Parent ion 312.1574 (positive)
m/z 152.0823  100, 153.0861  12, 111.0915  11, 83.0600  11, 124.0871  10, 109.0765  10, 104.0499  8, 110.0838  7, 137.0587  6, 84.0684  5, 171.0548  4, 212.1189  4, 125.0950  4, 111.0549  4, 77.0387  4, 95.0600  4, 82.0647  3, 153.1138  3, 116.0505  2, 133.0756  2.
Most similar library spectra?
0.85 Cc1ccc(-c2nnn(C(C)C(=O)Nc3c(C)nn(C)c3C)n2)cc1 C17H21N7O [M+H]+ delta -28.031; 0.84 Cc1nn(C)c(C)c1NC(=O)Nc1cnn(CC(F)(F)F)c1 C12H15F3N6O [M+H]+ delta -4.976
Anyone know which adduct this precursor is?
[M+H]+
Possible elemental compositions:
C15H17N7O (+2.1 ppm), C11H22FN3O6 (+2.8 ppm), C15H25N3S2 (+3.6 ppm); 31 CHNOPSFCl formulas within 10 ppm
Elemental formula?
C15H17N7O
Proposed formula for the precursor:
C15H18N7O+
Do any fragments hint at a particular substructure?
77.0387 = phenyl
What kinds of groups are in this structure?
amide, benzene ring, pyrazole
Can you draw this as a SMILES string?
Cc1nn(C)c(C)c1NC(=O)Cn1nnc(-c2ccccc2)n1
Instrument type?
Bruker timsTOF Pro 2
CE:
40 eV
Collision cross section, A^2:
181.6
